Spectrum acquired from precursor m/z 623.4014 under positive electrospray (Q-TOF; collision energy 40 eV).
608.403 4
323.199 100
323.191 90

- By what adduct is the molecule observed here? [2M+Na]+
- Formula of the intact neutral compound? C16H24N6
